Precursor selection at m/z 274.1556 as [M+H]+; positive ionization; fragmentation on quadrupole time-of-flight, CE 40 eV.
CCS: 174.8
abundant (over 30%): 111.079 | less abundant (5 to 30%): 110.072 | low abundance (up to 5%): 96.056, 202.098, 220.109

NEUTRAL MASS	273.1477
PRECURSOR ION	C15H20N3O2+
FRAGMENTS	111.079 C7H11O+, 110.072 C5H8N3+, 96.056 C4H6N3+
FORMULA	C15H19N3O2
RDBE	8
GROUPS	benzene ring
SMILES	Cc1nnc(COc2ccc(OCC3CC3)cc2)n1C
